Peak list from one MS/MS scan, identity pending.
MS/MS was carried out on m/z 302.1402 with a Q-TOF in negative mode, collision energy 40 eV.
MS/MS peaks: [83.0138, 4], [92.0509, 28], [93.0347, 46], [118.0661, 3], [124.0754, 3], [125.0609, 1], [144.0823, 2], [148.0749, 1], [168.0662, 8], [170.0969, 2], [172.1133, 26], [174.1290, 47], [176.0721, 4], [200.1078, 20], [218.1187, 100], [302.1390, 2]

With [M-H]- as the ion type, we get M = 302.1402 + 1.0073 = 303.1475.
Note: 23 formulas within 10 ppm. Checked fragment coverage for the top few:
C17H21NO4 +1.4 ppm, 100%
C11H22N5O3P +4.8 ppm, 100%
C10H18FN7O3 +6.5 ppm, 100%
C15H18FN5O -6.8 ppm, 97%
C15H20F3NO2 +9.4 ppm, 92%
Coverage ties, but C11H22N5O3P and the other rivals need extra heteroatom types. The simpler C17H21NO4 is right (+1.4 ppm; RDBE 8).
Breaking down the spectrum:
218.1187 C13H16NO2-, loss of C4H4O2
200.1078 C13H14NO-, loss of C4H6O3
176.0721 C10H10NO2-, loss of C7H10O2
174.1290 C12H16N-, loss of C5H4O4
172.1133 C12H14N-, loss of C5H6O4
168.0662 C8H10NO3-, loss of C9H10O
93.0347 C6H5O-, loss of C11H15NO3
92.0509 C6H6N-, loss of C11H14O4
83.0138 C4H3O2-, loss of C13H17NO2
Cleavage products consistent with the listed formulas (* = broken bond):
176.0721 *NC(=O)C1(Oc2ccccc2)CC1
168.0662 *C(=O)NC1CCC(C(=O)O)CC1
93.0347 *Oc1ccccc1
83.0138 *OC1(C(*)=O)CC1
The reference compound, O=C(O)C1CCC(NC(=O)C2(Oc3ccccc3)CC2)CC1, has the formula C17H21NO4.
